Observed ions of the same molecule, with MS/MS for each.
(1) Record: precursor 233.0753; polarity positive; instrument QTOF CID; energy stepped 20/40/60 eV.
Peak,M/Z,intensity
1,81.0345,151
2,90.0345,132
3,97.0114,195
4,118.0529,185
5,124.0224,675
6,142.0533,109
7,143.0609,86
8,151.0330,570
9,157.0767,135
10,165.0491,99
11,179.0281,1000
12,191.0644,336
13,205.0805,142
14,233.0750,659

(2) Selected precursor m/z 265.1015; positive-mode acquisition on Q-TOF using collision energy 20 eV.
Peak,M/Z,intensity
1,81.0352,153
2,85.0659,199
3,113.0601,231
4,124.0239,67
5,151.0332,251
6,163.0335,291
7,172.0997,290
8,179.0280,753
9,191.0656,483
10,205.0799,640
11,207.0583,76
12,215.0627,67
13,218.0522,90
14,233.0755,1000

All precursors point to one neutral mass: 264.0942 from 233.0753 as [M+H-CH3OH]+; 264.0942 from 265.1015 as [M+H]+.
Q: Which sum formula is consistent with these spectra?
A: C13H16N2O2S
Q: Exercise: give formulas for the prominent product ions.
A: from the [M+H]+ precursor, 233.0755 C12H13N2OS+; 205.0799 C11H13N2S+; 191.0656 C10H11N2S+; 179.0280 C8H7N2OS+; 163.0335 C8H7N2S+
Q: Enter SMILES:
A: C(=O)(Nc1sc(CC)cc1C#N)C(OC)C1CC1
